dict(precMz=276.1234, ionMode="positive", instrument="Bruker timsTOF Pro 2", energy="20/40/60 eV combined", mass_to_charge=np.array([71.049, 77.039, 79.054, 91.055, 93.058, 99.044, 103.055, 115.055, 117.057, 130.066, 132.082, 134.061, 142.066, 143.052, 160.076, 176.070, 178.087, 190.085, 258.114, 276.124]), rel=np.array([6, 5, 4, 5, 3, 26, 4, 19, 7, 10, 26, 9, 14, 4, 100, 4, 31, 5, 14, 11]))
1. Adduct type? [M+H]+
2. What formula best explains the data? C15H17NO4
3. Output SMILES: O=C(Nc1ccc(C2CC2C(=O)O)cc1)C1CCOC1
4. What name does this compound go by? rac-(1R,2R)-2-[4-(oxolane-3-amido)phenyl]cyclopropane-1-carboxylic acid
